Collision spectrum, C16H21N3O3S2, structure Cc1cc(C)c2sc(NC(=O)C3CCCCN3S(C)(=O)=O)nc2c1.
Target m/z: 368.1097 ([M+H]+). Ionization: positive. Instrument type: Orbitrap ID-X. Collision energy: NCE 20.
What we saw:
x=368.1096 y=100 C16H22N3O3S2+ / x=162.0584 y=79 C6H12NO2S+ / x=179.0639 y=41 C9H11N2S+ / x=84.0807 y=7 C5H10N+
